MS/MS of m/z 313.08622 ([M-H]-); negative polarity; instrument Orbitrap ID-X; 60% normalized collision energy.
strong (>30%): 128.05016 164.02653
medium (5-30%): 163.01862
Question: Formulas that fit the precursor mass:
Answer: C16H15ClN4O (+0.2 ppm), C13H24ClFOS2 (-2.0 ppm), C13H16ClFN4O2 (-3.5 ppm); 28 CHNOPSFCl formulas within 5 ppm
Question: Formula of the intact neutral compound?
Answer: C16H15ClN4O
Question: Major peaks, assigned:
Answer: 164.02653 C9H7ClN-; 128.05016 C9H6N-
Question: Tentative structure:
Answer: Cc1cc(Cl)cc2cc(C(=O)N3Cc4cnn(C)c4C3)[nH]c12
